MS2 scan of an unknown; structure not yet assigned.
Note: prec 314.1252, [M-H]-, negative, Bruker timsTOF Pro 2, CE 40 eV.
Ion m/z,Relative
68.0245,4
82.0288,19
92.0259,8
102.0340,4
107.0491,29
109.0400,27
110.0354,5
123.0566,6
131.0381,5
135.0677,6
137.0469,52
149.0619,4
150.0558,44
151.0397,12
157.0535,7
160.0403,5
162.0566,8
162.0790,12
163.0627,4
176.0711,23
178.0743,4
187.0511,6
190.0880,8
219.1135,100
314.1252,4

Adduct [M-H]- -> M = 314.1252 + 1.0073 = 315.1325 Da
Note: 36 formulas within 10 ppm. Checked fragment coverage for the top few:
C10H18ClN9O +0.6 ppm, 100%
C9H18N9O2P +1.2 ppm, 100%
C15H17N5O3 -2.1 ppm, 100%
Parsimony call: C15H17N5O3 (-2.1 ppm, RDBE 10) beats C10H18ClN9O, which covers the fragments equally but needs more heteroatom kinds.
Assigned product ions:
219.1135 C12H15N2O2-, loss of C3HN3O
176.0711 C10H10NO2-, loss of C5H6N4O
162.0790 C7H8N5-, loss of C8H8O3
162.0566 C9H8NO2-, loss of C6H8N4O
150.0558 C8H8NO2-, loss of C7H8N4O
137.0469 C5H5N4O-, loss of C10H11NO2
109.0400 C5H5N2O-, loss of C10H11N3O2
107.0491 C7H7O-, loss of C8H9N5O2
82.0288 C4H4NO-, loss of C11H12N4O2
Putative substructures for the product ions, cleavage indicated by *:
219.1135 *N1CCN(C(=O)c2cccc(OC)c2)CC1
150.0558 *N(*)C(=O)c1cccc(OC)c1
107.0491 *c1cccc(OC)c1
Best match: COc1cccc(C(=O)N2CCN(C(=O)c3c[nH]nn3)CC2)c1 [C15H17N5O3]
